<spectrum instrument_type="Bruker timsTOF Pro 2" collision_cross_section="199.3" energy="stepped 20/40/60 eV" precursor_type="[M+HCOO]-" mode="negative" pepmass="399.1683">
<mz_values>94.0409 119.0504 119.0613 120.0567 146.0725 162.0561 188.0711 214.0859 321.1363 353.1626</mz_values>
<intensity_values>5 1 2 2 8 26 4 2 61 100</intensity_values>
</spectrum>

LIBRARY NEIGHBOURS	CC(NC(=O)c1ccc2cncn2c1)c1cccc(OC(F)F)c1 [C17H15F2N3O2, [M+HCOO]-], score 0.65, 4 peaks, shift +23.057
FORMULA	C19H22N4O3
FRAGMENTS	353.1626 C19H21N4O3-; 321.1363 C18H17N4O2-; 188.0711 C11H10NO2-; 162.0561 C9H8NO2-; 146.0725 C8H8N3-; 94.0409 C4H4N3-
NEUTRAL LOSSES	CH2O2 (formic acid from the adduct) to 353.1626
SMILES	COC1CC(CNC(=O)c2ccc3c(c2)COC3)N(c2ccncn2)C1
